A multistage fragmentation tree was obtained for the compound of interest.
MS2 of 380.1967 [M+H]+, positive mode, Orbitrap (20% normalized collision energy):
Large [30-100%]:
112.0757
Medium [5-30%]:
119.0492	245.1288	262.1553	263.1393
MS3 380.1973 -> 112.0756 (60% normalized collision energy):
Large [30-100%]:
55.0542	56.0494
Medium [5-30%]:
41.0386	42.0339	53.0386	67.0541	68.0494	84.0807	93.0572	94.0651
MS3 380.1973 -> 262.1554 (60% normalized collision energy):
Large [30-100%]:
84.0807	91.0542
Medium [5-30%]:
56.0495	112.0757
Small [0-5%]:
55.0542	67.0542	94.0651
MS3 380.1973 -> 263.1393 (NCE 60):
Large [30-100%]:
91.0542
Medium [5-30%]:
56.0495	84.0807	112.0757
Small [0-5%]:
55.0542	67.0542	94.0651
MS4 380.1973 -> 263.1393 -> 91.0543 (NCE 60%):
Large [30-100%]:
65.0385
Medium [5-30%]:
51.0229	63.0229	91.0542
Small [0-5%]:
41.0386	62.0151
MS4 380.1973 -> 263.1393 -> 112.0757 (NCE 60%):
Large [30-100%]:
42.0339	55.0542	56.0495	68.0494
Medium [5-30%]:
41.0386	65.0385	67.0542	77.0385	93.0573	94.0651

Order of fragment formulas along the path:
C22H26N3O3+ -(C16H16N2O2)-> C6H10NO+
C22H26N3O3+ -(C8H6O)-> C14H20N3O2+
{"formula": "C22H25N3O3", "smiles": "O=C(NCc1ccccc1)C1CCN(C(=O)NC2COc3ccccc32)CC1"}
